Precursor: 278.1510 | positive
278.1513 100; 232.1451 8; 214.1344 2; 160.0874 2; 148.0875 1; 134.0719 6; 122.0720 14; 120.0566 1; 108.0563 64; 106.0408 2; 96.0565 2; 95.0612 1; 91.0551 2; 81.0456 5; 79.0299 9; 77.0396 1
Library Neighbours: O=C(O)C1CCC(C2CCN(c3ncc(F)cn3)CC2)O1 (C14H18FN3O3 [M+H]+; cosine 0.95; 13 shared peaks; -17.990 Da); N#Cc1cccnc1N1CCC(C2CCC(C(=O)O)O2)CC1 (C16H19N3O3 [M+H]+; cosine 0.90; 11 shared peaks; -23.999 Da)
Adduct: [M+H]+
Neutral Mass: 277.1426
Formula: C14H19N3O3
Fragments: 232.1451 C13H18N3O+; 134.0719 C7H8N3+; 122.0720 C6H8N3+; 108.0563 C5H6N3+; 81.0456 C4H5N2+; 79.0299 C4H3N2+
Groups: carboxylic acid, piperidine, pyrimidine
Name: (2R,5S)-5-[1-(pyrimidin-2-yl)piperidin-4-yl]oxolane-2-carboxylic acid
Smiles: O=C(O)C1CCC(C2CCN(c3ncccn3)CC2)O1
Instrument: Bruker timsTOF Pro 2
Collision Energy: stepped 20/40/60 eV
Ccs: 156.7
